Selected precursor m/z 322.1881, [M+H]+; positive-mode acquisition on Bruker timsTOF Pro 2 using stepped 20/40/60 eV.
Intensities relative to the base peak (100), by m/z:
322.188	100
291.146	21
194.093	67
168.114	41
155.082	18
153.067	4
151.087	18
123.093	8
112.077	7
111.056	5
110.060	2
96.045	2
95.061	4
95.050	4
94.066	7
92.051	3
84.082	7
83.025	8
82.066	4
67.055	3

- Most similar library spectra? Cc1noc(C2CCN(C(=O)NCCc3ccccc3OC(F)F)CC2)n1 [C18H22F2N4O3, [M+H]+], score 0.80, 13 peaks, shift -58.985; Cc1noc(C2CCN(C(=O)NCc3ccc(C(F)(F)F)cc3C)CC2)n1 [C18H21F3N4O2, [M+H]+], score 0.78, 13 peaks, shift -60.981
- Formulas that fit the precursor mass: C12H24FN5O4 (-1.3 ppm), C15H23N5O3 (+2.3 ppm), C15H31NO2S2 (+3.7 ppm), C10H23F4N5O2 (+6.3 ppm), C12H27N5O3S (-8.2 ppm); 17 CHNOPSFCl formulas within 10 ppm
- Which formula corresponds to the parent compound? C15H23N5O3
- Which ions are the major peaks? 291.146 C14H19N4O3+; 194.093 C9H12N3O2+; 168.114 C8H14N3O+; 155.082 C7H11N2O2+; 151.087 C8H11N2O+
- Any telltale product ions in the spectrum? 84.082 = tetrahydropyridinium (piperidine type)
- Can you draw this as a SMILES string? Cc1noc(C2CCN(C(=O)NC3CCC(=O)N(C)C3)CC2)n1
